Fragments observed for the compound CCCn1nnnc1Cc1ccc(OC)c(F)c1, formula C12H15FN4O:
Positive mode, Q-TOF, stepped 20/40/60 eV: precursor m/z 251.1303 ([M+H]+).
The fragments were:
-----
77.039(9) (C6H5+);
96.037(7) (C6H5F+);
105.034(5) (C7H5O+);
139.056(100) (C8H8FO+);
166.067(3);
208.114(4);
209.084(8) (C9H10FN4O+);
251.131(7) (C12H16FN4O+)
-----
Ion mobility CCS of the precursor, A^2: 157.4
